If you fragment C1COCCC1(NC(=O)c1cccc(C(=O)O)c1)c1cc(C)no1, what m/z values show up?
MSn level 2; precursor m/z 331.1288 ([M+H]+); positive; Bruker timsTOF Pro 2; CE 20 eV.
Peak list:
82.0300,0.08
120.0810,0.08
136.0767,0.20
166.0495,0.17
166.0863,1.00
166.0924,0.14
167.0833,0.05
CCS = 240.1
